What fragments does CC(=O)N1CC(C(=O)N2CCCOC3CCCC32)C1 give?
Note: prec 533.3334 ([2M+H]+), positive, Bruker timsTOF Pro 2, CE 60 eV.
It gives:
#1 67.054=7 <C5H7+>
#2 85.029=6 <C4H5O2+>
#3 126.091=33 <C7H12NO+>
#4 154.122=100 <C9H16NO+>
#5 196.136=8
#6 226.145=33
